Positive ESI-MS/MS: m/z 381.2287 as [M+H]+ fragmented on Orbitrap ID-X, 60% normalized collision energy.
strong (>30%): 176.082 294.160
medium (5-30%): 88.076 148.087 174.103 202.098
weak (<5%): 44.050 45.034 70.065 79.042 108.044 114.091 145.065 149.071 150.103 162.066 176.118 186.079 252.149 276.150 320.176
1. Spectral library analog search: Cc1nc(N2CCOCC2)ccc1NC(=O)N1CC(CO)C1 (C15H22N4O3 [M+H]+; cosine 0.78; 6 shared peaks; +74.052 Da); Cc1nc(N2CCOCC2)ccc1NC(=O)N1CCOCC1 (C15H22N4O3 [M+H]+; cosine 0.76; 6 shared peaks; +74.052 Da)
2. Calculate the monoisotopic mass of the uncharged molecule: 380.2212
3. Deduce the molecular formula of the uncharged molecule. C22H28N4O2
4. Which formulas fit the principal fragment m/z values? 294.160 C18H20N3O+, 202.098 C11H12N3O+, 176.082 C9H10N3O+, 174.103 C10H12N3+, 148.087 C8H10N3+
5. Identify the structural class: Diazinanes / Piperazines
6. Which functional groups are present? ketone; alcohol; tertiary amine; benzene ring; piperazine; pyrimidine
7. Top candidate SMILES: Cc1cccc(C2CC(=O)c3c(C)nc(N4CCN(CCO)CC4)nc3C2)c1
